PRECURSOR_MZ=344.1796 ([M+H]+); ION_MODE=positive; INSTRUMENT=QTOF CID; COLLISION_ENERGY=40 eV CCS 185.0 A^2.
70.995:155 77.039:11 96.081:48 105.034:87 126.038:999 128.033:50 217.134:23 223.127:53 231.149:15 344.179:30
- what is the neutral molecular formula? C19H25N3OS
- Is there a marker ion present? 105.034 = benzoyl
- What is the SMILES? CCc1nc(CN2CCC(CNC(=O)c3ccccc3)CC2)cs1
